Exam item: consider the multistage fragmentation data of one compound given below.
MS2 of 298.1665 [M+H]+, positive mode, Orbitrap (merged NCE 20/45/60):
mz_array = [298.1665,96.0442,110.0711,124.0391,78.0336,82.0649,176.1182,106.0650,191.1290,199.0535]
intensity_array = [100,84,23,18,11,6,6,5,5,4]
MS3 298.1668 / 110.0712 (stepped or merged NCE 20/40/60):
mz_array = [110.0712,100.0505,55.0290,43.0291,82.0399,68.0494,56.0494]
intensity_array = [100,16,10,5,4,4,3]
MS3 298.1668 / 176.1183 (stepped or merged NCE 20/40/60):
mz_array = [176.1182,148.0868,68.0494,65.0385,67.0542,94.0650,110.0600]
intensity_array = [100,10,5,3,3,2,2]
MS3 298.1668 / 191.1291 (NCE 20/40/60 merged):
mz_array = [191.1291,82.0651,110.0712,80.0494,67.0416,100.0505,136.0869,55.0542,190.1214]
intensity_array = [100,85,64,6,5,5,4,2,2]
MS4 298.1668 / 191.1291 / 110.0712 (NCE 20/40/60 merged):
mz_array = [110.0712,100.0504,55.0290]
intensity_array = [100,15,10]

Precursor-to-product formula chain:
C16H20N5O+, minus C11H12N2O gives C5H8N3+
C16H20N5O+, minus C6H6N2O gives C10H14N3+
C16H20N5O+, minus C6H5NO gives C10H15N4+, minus C5H7N gives C5H8N3+
1. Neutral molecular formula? C16H19N5O
2. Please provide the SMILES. C1CN(C(=O)c2ccccn2)CCC1c1nnc2n1CCC2
